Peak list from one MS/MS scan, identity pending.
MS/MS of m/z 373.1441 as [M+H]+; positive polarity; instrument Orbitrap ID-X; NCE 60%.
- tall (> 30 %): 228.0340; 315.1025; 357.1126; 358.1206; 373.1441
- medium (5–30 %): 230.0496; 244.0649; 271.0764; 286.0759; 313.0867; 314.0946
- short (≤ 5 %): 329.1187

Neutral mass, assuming [M+H]+: 373.1441 - 1.0073 = 372.1368 Da.
The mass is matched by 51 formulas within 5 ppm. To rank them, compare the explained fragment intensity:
C17H20N6O2S -0.1 ppm, 100%
C11H19F3N6O5 -0.2 ppm, 100%
C17H26ClN2O3P -0.4 ppm, 100%
C9H21F5N6O2S +0.4 ppm, 100%
C13H25FN2O7S +0.5 ppm, 98%
Explained-intensity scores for C17H20N6O2S and C11H19F3N6O5 are indistinguishable; the molecular formula is C17H20N6O2S (-0.1 ppm, RDBE 11).
Observed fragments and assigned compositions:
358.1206 C16H18N6O2S+, loss of a methyl radical (CH3)
357.1126 C16H17N6O2S+, loss of CH4
315.1025 C14H15N6OS+, loss of C3H6O
313.0867 C14H13N6OS+, loss of C3H8O
286.0759 C13H12N5OS+, loss of morpholine (C4H9NO)
271.0764 C12H11N6S+, loss of C5H10O2
244.0649 C11H10N5S+, loss of C6H11NO2
230.0496 C10H8N5S+, loss of C7H13NO2
228.0340 C10H6N5S+, loss of C7H15NO2
Substructure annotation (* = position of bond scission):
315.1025 *c1cc2nc(-c3cnc(N)nc3)nc(N3CCOCC3)c2s1
313.0867 *c1cc2nc(-c3cnc(N)nc3)nc(N3CCOCC3)c2s1
286.0759 *c1nc(-c2cnc(N)nc2)nc2cc(C(C)(C)O)sc12
230.0496 *c1cc2nc(-c3cnc(N)nc3)nc(*)c2s1
The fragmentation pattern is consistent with n1c(-c2cnc(N)nc2)nc(N2CCOCC2)c2sc(C(C)(C)O)cc12, formula C17H20N6O2S.
